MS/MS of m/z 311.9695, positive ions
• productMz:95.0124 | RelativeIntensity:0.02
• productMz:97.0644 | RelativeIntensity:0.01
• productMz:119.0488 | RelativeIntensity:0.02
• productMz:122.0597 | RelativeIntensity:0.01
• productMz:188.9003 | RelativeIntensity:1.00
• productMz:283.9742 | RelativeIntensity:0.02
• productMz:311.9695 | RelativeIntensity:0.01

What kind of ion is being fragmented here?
[M+H-H2O]+
Composition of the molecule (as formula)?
C12H12BrNO3S
Can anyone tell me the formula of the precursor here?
C12H11BrNO2S+
MS2 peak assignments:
188.9003 C5H2BrOS+
Structural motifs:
amide, alcohol, furan, thiophene, aryl bromide
Proposed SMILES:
CC(O)(CNC(=O)c1cc(Br)cs1)c1ccco1
MS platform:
Orbitrap ID-X
Which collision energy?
30% (normalized)
